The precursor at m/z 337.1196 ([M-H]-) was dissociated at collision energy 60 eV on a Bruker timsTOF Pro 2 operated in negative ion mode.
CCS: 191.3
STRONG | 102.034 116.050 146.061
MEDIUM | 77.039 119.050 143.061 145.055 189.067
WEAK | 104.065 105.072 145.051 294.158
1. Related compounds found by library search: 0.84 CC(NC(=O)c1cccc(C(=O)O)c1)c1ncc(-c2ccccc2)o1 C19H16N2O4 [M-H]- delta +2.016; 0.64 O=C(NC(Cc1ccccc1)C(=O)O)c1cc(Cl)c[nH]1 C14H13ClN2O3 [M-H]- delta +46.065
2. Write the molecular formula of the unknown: C19H18N2O4
3. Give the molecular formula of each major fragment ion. 146.061 C9H8NO-, 116.050 C8H6N-, 102.034 C7H4N-
4. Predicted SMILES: c1cc(C(=O)O)ccc1C(=O)N1CCNC(=O)CC1c1ccccc1
